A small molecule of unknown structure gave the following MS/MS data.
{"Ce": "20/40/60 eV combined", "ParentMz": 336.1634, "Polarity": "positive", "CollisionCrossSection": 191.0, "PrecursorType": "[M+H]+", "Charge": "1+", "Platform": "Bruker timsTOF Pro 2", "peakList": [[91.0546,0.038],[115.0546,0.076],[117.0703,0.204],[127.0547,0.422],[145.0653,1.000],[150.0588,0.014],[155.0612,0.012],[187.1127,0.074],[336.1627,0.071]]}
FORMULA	C18H25NO3S
SMILES	CC(C)c1ccc(C2CC2C(=O)NCC2CCS(=O)(=O)C2)cc1
NAME	N-[(1,1-dioxo-1lambda6-thiolan-3-yl)methyl]-2-[4-(propan-2-yl)phenyl]cyclopropane-1-carboxamide
